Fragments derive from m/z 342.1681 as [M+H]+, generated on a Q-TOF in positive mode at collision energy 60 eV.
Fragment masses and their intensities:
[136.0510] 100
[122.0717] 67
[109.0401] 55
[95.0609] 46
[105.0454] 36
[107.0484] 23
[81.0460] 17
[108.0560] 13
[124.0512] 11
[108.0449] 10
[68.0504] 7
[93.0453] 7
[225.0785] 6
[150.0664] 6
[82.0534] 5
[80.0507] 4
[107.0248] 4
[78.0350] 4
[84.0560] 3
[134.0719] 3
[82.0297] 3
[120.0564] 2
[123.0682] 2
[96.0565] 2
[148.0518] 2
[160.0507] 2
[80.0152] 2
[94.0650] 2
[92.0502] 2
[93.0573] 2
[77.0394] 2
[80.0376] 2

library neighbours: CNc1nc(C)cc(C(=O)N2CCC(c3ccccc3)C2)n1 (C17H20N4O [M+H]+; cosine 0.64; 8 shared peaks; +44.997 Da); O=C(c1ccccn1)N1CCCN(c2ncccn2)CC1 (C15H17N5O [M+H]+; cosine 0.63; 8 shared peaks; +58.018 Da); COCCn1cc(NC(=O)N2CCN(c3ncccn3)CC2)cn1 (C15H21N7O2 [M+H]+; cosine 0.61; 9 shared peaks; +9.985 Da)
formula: C16H19N7O2
smiles: COc1ccccc1NC(=O)c1c(C)n[nH]c1NCc1cnnn1C
